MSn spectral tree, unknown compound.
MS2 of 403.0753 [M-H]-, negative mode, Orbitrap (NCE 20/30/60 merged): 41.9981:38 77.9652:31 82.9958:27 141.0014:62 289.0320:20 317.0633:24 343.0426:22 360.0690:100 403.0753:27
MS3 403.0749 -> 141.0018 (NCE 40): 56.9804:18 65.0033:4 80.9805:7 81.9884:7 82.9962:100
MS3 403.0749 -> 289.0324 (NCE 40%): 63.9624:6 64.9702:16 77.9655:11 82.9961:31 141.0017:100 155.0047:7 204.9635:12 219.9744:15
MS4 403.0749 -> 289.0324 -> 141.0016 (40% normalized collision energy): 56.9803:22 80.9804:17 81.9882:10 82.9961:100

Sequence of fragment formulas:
C14H19N4O6S2- -(C8H14N4O4S)-> C6H5O2S-
C14H19N4O6S2- -(C4H6N2O2)-> C10H13N2O4S2- -(C4H8N2O2S)-> C6H5O2S-
1. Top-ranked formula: C14H20N4O6S2
2. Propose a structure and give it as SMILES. COC(=O)c1csc(S(=O)(=O)N2CCN(C(C)C(=O)NC(N)=O)CC2)c1
